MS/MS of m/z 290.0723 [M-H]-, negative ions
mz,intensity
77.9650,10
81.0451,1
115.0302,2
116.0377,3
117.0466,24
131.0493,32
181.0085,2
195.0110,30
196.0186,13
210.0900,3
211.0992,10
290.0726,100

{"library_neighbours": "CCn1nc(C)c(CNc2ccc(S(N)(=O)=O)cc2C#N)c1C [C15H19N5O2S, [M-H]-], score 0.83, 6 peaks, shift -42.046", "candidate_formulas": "C12H13N5O2S (+2.0 ppm), C8H18FNO7S (+2.7 ppm), C7H8F3N9O (-2.8 ppm); 41 CHNOPSFCl formulas within 10 ppm", "formula": "C12H13N5O2S", "smiles": "Cn1cc(CNc2ccc(S(N)(=O)=O)cc2C#N)cn1", "name": "3-cyano-4-{[(1-methyl-1H-pyrazol-4-yl)methyl]amino}benzene-1-sulfonamide", "instrument": "Bruker timsTOF Pro 2", "collision_energy": "20/40/60 eV combined", "ccs": "170.5"}
